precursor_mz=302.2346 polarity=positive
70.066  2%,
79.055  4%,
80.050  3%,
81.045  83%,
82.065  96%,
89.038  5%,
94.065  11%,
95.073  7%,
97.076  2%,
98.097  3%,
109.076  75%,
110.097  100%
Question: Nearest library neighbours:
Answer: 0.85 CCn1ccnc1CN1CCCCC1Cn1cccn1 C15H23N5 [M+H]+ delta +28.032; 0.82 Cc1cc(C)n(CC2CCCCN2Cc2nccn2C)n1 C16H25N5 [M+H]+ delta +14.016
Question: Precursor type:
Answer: [M+H]+
Question: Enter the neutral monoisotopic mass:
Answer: 301.2266
Question: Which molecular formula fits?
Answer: C17H27N5
Question: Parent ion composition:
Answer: C17H28N5+
Question: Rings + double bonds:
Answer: 7
Question: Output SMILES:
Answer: CCn1ccnc1CN1CCCCC1Cn1nc(C)cc1C
Question: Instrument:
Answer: Bruker timsTOF Pro 2
Question: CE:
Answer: 60 eV
Question: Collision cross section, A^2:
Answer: 169.8
